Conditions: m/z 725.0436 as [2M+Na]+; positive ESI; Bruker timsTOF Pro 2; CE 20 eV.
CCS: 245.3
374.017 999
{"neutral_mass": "351.0267", "formula": "C15H14ClN3OS2", "precursor_ion": "C30H28Cl2N6NaO2S4+"}
